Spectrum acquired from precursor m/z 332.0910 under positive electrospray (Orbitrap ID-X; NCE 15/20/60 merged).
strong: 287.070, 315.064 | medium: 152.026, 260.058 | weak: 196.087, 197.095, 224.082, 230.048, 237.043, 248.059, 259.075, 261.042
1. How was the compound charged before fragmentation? [M+H]+
2. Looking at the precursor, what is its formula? C15H15ClN5O2+
3. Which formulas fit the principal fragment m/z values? 315.064 C15H12ClN4O2+, 287.070 C14H12ClN4O+, 259.075 C13H12ClN4+
4. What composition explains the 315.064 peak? C15H12ClN4O2+
5. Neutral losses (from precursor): H3N (ammonia) to 315.064, CH3NO (formamide (or NH3 + CO)) to 287.070
6. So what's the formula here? C15H14ClN5O2
7. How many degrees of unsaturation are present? 11
8. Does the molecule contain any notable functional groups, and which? amide; benzene ring; pyrazole; aryl chloride
9. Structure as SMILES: Cc1nn(CC(N)=O)c(=O)c2nn(-c3ccccc3Cl)c(C)c12
